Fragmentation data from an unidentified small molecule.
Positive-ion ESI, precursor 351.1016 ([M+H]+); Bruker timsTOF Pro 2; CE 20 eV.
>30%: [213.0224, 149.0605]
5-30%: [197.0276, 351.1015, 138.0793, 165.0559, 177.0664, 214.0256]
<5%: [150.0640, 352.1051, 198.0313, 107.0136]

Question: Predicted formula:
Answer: C16H18N2O5S
Question: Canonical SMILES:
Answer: Cc1noc(C2CC2)c1NS(=O)(=O)c1ccc2c(c1)OCCCO2
